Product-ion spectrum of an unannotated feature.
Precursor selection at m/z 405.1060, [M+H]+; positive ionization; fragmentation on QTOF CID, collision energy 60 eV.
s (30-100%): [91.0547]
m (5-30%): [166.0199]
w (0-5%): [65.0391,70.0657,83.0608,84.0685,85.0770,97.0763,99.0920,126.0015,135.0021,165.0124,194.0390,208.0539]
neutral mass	404.0977
fragments	166.0199 C7H6N2OS+; 165.0124 C7H5N2OS+; 91.0547 C7H7+
formula	C18H20N4O3S2
smiles	O=c1[nH]c(CN2CCN(S(=O)(=O)Cc3ccccc3)CC2)nc2ccsc12
